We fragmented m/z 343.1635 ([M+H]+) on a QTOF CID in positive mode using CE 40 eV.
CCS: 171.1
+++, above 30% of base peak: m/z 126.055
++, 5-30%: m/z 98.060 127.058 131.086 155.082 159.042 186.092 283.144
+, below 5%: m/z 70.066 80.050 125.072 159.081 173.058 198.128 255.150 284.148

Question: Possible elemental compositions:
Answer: C17H21F3N2O2 (+2.1 ppm), C14H23ClN6O2 (-2.6 ppm), C15H26F3O3P (-2.8 ppm), C15H26N4OS2 (+4.2 ppm), C13H28Cl2N4O2 (-7.9 ppm); 57 CHNOPSFCl formulas within 10 ppm
Question: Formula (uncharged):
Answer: C17H21F3N2O2
Question: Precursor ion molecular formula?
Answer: C17H22F3N2O2+
Question: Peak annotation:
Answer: 283.144 C17H19N2O2+; 186.092 C12H12NO+; 155.082 C7H11N2O2+; 131.086 C10H11+; 126.055 C6H8NO2+; 98.060 C5H8NO+
Question: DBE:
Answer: 7
Question: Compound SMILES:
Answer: CC(C)(CNC(=O)C1CCNC(=O)C1)c1ccc(C(F)(F)F)cc1
